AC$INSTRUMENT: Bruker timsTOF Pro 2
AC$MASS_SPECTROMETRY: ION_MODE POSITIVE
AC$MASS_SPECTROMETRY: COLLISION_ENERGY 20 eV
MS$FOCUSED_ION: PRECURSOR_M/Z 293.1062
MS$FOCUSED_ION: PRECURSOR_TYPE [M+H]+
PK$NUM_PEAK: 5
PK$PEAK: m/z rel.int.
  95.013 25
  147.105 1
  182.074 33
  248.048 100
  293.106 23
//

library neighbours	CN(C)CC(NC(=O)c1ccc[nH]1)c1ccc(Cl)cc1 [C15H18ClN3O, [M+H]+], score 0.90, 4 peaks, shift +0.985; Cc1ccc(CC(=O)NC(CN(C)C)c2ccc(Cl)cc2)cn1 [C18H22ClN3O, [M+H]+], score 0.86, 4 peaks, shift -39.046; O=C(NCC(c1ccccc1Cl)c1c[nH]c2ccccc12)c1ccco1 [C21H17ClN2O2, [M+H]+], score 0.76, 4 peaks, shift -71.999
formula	C15H17ClN2O2
precursor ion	C15H18ClN2O2+
name	N-[1-(4-chlorophenyl)-2-(dimethylamino)ethyl]furan-3-carboxamide
smiles	CN(C)CC(NC(=O)c1ccoc1)c1ccc(Cl)cc1
